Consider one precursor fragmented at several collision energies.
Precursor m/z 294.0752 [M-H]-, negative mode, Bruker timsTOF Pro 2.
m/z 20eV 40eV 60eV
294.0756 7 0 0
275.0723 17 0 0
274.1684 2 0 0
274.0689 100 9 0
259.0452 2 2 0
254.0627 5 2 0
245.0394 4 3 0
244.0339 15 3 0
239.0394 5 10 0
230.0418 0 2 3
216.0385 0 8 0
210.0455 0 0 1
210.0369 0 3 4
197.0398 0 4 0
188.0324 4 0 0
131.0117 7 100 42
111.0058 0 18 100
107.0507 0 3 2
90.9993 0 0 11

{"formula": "C15H12F3NO2", "smiles": "Fc1c(F)ccc(C(=O)N(C)Cc2cccc(O)c2)c1F"}
